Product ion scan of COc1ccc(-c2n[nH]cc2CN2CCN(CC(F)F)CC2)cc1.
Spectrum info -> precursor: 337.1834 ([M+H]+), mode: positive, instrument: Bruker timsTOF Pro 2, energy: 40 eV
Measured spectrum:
133.0652 3
140.0501 5
144.0669 5
145.0567 8
147.0675 3
151.1045 15
155.0608 3
156.0683 4
160.0761 22
170.0607 15
172.0636 18
187.0872 100
